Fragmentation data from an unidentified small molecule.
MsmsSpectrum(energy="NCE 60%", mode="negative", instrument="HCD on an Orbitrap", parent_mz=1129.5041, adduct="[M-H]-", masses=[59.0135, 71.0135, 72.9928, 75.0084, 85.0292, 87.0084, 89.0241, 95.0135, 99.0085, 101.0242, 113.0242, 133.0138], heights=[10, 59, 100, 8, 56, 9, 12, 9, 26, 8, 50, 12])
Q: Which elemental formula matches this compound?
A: C54H82O25
Q: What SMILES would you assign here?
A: CC1OC(OC2C(OC3C(OC4C(OC5CCC6(C)C(CCC7(C)C6CC=C6C8CC(C)(C(=O)O)CCC8(C)CCC67C)C5(C)C)OC(C(=O)O)C(O)C4O)OC(C(=O)O)C(O)C3O)OC(C(=O)O)C(O)C2O)C(O)C(O)C1O
